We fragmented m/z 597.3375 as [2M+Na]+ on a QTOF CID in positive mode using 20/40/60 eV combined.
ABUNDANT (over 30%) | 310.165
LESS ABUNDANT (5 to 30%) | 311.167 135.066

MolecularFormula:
C15H21N5O
Structure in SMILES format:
c1(C)c(C)cccc1C(C)NC(=O)N(C)Cc1nnc[nH]1
